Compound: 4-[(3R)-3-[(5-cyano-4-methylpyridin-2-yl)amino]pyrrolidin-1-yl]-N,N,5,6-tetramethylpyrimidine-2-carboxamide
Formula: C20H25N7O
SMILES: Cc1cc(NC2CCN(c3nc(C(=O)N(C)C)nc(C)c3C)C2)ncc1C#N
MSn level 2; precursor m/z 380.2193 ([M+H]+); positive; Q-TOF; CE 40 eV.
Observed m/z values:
S (> 30 %) at m/z 158.072 [C9H8N3+], 163.099 [C8H11N4+], 174.103 [C10H12N3+], 186.103 [C11H12N3+], 247.156 [C13H19N4O+], 380.220 [C20H26N7O+].
M (5–30 %) at m/z 122.072 [C6H8N3+], 134.072 [C7H8N3+], 157.077 [C10H9N2+], 169.077 [C11H9N2+], 175.102, 176.110, 195.125 [C9H15N4O+], 207.125 [C10H15N4O+], 279.136 [C15H15N6+], 307.167 [C17H19N6+].
CCS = 196.5
